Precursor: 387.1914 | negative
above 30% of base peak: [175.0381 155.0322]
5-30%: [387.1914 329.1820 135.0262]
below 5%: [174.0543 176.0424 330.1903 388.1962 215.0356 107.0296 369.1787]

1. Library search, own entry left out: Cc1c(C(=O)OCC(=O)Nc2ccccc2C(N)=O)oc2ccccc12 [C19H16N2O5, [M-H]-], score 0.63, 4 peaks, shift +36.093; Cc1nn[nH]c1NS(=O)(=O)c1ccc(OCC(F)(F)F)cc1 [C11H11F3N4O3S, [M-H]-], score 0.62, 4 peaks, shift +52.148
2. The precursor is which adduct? [M-H]-
3. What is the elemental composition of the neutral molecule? C19H27F3N2O3
4. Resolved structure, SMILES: Cc1cc(C(F)(F)F)ccc1OCC(=O)NCC1CN(CC(C)C)CCO1
5. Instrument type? Bruker timsTOF Pro 2
6. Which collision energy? stepped 20/40/60 eV
7. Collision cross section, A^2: 190.6
